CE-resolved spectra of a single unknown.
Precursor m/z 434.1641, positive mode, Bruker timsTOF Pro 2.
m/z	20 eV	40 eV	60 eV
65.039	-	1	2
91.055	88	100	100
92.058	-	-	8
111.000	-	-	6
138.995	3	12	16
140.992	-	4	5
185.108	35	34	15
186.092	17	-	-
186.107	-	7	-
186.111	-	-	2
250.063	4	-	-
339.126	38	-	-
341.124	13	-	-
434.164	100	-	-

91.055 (C7H7+) becomes the base peak at high energy, while 434.164 (C25H25ClN3O2+) holds that role at low energy.
- Ion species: [M+H]+
- Write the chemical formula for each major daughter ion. 339.126 C20H20ClN2O+, 186.092 C12H12NO+, 185.108 C12H13N2+, 138.995 C7H4ClO+, 91.055 C7H7+
- What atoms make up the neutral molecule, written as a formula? C25H24ClN3O2
- Structure, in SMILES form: O=C(c1ccc(Cl)cc1)N1CCC(C(=O)N(Cc2ccccc2)c2ccncc2)CC1
